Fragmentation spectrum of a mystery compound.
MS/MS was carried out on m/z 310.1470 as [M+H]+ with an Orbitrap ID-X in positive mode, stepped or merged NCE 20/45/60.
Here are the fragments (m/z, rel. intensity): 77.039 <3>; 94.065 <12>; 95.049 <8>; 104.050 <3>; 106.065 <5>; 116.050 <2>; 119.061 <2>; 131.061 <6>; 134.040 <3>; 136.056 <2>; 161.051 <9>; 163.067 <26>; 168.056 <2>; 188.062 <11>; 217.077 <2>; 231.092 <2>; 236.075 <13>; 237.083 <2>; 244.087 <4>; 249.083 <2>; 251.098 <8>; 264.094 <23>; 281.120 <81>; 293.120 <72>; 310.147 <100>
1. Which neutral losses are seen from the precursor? H3N (ammonia) to 293.120
2. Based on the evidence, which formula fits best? C17H16FN5
3. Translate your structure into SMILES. NCc1ccc(Nc2ncc(F)c(Nc3ccccc3)n2)cc1
